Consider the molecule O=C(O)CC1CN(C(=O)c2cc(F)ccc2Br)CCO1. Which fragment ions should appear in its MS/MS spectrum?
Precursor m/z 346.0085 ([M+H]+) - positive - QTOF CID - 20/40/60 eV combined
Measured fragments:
major, over 30%: m/z 172.9402, 200.9361
moderate, 5 to 30%: m/z 285.9878, 327.9987, 346.0090
minor, up to 5%: m/z 94.0218
